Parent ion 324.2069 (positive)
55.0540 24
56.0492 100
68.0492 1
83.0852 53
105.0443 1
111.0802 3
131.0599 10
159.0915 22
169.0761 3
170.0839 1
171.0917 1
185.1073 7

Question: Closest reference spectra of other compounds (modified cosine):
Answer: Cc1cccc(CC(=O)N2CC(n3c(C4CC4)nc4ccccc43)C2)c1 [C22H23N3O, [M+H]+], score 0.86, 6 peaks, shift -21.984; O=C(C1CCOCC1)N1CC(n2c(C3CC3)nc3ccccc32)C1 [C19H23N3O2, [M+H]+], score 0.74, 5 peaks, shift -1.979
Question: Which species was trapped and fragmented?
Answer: [M+H]+
Question: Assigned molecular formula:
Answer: C20H25N3O
Question: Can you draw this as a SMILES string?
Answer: O=C(CC1CCCC1)N1CC(n2c(C3CC3)nc3ccccc32)C1
Question: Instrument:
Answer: Orbitrap ID-X
Question: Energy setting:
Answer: NCE 60
